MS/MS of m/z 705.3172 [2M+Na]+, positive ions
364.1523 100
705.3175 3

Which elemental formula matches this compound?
C20H23NO4
Instrument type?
Bruker timsTOF Pro 2
Collision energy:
20 eV
CCS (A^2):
246.5
